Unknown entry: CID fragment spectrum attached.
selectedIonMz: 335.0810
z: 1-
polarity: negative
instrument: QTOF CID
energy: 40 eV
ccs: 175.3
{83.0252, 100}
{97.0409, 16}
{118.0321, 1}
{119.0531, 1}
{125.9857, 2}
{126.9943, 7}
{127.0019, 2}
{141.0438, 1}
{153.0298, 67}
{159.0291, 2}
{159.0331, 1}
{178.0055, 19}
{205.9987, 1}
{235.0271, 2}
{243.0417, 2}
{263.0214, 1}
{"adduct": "[M-H]-", "formula": "C16H17ClN2O4", "name": "2-chloro-6-(cyclopropylmethoxy)-N-(1-methyl-2,5-dioxopyrrolidin-3-yl)benzamide", "smiles": "CN1C(=O)CC(NC(=O)c2c(Cl)cccc2OCC2CC2)C1=O"}
